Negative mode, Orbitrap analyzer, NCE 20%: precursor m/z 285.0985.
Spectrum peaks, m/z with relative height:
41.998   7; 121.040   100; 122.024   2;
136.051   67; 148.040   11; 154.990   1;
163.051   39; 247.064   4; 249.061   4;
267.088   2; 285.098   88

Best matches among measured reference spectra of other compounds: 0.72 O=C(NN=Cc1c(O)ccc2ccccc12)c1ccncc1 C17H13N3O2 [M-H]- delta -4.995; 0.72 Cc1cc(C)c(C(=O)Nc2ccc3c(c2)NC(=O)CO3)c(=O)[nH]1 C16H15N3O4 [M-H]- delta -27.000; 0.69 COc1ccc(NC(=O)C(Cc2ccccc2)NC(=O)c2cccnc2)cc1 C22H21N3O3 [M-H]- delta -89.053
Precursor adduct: [M-H]-
Monoisotopic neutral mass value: 286.1066
Top-ranked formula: C14H14N4O3
Anyone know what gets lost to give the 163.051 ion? C6H6N2O
Which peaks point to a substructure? 41.998 = cyanate
Functional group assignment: amide; alcohol; pyridine
Molecular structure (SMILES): Cc1ncc(CO)c(C=NNC(=O)c2ccncc2)c1O
Chemical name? Pyridoxal isonicotinoyl hydrazone
